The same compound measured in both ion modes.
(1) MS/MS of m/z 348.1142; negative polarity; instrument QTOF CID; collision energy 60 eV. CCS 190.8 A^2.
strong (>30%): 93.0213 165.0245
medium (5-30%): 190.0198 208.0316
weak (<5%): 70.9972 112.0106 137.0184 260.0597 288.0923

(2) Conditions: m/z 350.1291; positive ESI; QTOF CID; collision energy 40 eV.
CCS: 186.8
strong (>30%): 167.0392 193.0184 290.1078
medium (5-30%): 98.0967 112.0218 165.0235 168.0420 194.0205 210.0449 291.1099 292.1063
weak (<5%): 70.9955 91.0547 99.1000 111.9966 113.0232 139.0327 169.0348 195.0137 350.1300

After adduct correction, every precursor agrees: 349.1215 from 348.1142 as [M-H]-; 349.1218 from 350.1291 as [M+H]+.
formula	C15H19N5O3S
fragments	from the [M+H]+ precursor, 290.1078 C13H16N5OS+; 193.0184 C7H5N4OS+; 167.0392 C6H7N4S+; 165.0235 C6H5N4S+; 98.0967 C6H12N+
smiles	COC(=O)C1(NC(=O)c2sc(-c3nnc[nH]3)nc2C)CCCCC1
